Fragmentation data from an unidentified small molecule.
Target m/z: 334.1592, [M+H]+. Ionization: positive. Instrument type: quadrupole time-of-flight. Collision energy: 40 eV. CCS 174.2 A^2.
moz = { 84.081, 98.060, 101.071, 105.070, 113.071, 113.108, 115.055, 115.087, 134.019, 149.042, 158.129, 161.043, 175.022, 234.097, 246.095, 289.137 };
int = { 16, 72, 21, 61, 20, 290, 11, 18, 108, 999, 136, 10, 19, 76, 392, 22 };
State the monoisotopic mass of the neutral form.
333.1511
Assigned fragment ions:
246.095 C14H16NOS+, 149.042 C9H9S+, 113.108 C6H13N2+
What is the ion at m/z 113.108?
C6H13N2+
Assign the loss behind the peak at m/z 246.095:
C3H8N2O
Which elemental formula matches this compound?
C17H23N3O2S
Structural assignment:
C1CCN(C(=O)C2Cc3ccc(C)cc3S2)CCN1CC(N)=O
